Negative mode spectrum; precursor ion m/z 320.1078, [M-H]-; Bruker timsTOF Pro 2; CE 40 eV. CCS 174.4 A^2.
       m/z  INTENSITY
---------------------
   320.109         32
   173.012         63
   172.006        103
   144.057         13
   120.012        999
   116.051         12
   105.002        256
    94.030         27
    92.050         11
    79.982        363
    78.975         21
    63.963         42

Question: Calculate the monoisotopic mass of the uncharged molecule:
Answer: 321.1147
Question: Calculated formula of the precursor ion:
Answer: C15H18N3O3S-
Question: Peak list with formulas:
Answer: 172.006 C6H6NO3S-; 120.012 C3H6NO2S-; 105.002 C3H5O2S-; 79.982 H2NO2S-; 63.963 O2S-
Question: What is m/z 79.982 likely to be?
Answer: H2NO2S-
Question: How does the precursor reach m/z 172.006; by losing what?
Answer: C9H12N2
Question: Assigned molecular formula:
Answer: C15H19N3O3S
Question: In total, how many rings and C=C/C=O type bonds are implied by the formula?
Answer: 8
Question: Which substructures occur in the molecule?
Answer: lactam; sulfonamide; pyridine
Question: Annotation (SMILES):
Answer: O=C1CC(NS(=O)(=O)C2CC2)C(c2cccnc2)N1C1CC1
